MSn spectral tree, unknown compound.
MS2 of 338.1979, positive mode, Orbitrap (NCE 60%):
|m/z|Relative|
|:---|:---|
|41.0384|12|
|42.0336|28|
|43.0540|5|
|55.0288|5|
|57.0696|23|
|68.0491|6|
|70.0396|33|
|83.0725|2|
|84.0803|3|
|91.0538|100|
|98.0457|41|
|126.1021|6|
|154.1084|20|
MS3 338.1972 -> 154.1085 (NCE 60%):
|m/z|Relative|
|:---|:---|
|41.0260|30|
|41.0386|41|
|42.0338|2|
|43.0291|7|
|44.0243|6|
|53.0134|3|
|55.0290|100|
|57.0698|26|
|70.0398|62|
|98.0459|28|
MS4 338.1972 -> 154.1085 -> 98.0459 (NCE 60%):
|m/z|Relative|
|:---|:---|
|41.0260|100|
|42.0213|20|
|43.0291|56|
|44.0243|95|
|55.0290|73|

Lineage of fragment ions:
C19H24N5O+ -(C13H12O)-> C6H12N5+ -(C4H8)-> C2H4N5+
{"adduct": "[M+H]+", "formula": "C19H23N5O", "smiles": "CCCCn1nnc(NCc2ccc(OCc3ccccc3)cc2)n1"}
